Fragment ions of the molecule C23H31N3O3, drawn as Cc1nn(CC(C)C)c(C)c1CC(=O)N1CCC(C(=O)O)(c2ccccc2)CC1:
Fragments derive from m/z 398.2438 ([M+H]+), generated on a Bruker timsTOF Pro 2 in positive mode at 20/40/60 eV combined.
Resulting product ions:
109.0765|52%(C6H9N2+)  137.0714|4%(C7H9N2O+)  160.1124|12%(C11H14N+)  165.1390|25%(C10H17N2+)  193.1341|3%(C11H17N2O+)  206.1180|11%(C12H16NO2+)  296.1762|2%(C18H22N3O+)  342.1817|6%(C19H24N3O3+)  398.2453|100%(C23H32N3O3+)
